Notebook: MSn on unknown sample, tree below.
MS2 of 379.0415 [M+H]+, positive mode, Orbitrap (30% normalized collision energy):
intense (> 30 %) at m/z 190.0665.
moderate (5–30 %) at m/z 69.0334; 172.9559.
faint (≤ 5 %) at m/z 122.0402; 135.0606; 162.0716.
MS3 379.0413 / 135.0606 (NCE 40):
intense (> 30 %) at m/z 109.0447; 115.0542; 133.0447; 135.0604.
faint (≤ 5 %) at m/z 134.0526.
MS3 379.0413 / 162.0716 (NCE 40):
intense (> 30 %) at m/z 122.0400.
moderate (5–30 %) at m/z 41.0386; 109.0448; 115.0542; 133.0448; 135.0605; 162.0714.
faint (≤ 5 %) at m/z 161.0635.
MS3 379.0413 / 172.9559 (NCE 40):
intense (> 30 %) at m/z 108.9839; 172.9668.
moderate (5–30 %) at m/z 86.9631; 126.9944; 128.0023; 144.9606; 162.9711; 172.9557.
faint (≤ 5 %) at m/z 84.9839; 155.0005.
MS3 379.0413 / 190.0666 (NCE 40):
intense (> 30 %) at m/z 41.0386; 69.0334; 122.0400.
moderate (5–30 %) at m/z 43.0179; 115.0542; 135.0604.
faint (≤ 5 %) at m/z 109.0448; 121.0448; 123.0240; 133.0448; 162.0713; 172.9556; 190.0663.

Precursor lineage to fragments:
C18H14Cl2FN2O2+, minus C8H5Cl2NO2 gives C10H9FN+
C18H14Cl2FN2O2+, minus C11H11FN2O gives C7H3Cl2O+
C18H14Cl2FN2O2+, minus C7H5Cl2NO gives C11H9FNO+
Q: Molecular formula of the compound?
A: C18H13Cl2FN2O2
Q: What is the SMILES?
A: O=C(NCCc1coc(-c2ccc(F)cc2)n1)c1cccc(Cl)c1Cl
